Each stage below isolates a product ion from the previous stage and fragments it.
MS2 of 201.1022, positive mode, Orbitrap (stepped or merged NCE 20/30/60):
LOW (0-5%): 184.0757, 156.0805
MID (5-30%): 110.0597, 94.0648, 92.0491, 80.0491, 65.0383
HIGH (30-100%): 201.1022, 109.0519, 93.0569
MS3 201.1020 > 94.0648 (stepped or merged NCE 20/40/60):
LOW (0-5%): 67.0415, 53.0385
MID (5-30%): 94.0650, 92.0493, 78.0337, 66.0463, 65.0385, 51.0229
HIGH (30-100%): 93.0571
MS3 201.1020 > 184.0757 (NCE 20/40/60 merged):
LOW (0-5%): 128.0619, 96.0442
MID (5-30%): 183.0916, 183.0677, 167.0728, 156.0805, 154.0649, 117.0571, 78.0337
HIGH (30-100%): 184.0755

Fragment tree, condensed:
C12H13N2O+ -(C6H5NO)-> C6H8N+
C12H13N2O+ -(H3N)-> C12H10NO+
ADDUCT: [M+H]+
FORMULA: C12H12N2O
SMILES: c1cccc(NCc2ccccn2)c1O
